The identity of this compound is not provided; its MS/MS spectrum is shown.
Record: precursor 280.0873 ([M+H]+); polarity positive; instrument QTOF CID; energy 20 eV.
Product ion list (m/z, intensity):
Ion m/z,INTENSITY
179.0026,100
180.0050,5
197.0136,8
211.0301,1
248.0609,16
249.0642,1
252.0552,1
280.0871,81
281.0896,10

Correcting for [M+H]+, the parent compound comes out at 280.0873 - 1.0073 = 279.0800 Da.
The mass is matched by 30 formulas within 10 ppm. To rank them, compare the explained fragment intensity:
C12H19Cl2NO2 +2.6 ppm, 88%
C11H13N5O2S +3.7 ppm, 88%
C8H11F2N5O4 +7.6 ppm, 88%
Explained-intensity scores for C11H13N5O2S and C12H19Cl2NO2 are indistinguishable; the molecular formula is C11H13N5O2S (+3.7 ppm, RDBE 8).
Proposed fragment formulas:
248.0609 C10H10N5OS+, loss of methanol (CH4O)
179.0026 C6H3N4OS+, loss of C5H11NO
Correct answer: C(=O)(c1csc(-c2nnc[nH]2)n1)N1CCC(OC)C1 with formula C11H13N5O2S
